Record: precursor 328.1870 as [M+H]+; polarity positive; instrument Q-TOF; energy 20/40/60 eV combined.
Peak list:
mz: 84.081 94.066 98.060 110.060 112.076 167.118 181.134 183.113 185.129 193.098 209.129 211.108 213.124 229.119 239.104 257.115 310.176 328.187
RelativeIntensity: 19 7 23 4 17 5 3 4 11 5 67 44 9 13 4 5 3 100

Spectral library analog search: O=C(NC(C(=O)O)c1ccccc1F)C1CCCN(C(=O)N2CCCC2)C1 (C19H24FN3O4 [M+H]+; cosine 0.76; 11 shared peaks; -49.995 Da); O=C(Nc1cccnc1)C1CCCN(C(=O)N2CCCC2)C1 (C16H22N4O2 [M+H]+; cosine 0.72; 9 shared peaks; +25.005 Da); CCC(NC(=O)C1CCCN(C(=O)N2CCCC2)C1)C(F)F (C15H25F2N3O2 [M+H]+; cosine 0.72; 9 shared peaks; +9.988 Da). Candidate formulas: C21H23F2N (-0.4 ppm), C15H25N3O5 (+0.9 ppm), C16H29N3S2 (-1.7 ppm), C18H24F3NO (-3.9 ppm); 29 CHNOPSFCl formulas within 10 ppm. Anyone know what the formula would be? C15H25N3O5. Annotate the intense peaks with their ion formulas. 211.108 C10H15N2O3+, 209.129 C11H17N2O2+, 112.076 C6H10NO+, 98.060 C5H8NO+, 84.081 C5H10N+. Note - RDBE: 5. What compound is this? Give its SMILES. CC(O)(CNC(=O)C1CCCN(C(=O)N2CCCC2)C1)C(=O)O.
